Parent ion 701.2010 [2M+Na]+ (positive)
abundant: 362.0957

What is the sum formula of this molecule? C15H18FN3O3S
Double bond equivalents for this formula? 8
MS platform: Bruker timsTOF Pro 2
Which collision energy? 20 eV
CCS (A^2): 242.0
